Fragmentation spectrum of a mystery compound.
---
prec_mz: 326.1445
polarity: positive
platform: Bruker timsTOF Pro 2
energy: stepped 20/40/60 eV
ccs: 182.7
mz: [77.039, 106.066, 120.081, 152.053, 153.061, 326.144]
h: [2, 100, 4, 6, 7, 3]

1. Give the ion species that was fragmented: [M+H]+
2. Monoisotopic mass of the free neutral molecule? 325.1361
3. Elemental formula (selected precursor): C17H20N5S+
4. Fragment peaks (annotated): 153.061 C8H11NS+; 152.053 C8H10NS+; 120.081 C8H10N+; 106.066 C7H8N+
5. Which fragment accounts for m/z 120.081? C8H10N+
6. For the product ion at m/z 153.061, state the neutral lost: C9H9N4
7. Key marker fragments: 77.039 = phenyl
8. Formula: C17H19N5S
9. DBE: 11
10. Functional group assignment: thioether; benzene ring; pyridine
11. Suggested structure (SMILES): Cc1ccc(-n2nnnc2SCCCc2ccncc2)cc1C
12. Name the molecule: 4-(3-{[1-(3,4-dimethylphenyl)-1H-1,2,3,4-tetrazol-5-yl]sulfanyl}propyl)pyridine
